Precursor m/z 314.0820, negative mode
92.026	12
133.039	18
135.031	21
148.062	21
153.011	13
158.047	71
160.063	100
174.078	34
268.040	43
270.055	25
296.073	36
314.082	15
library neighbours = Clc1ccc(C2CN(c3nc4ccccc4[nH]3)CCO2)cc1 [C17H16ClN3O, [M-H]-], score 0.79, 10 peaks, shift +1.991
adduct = [M-H]-
formula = C15H14ClN5O
rdbe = 11
smiles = Clc1ccc(C2CN(c3ncnc4[nH]ncc34)CCO2)cc1
instrument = Bruker timsTOF Pro 2
collision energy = 40 eV
ccs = 177.5
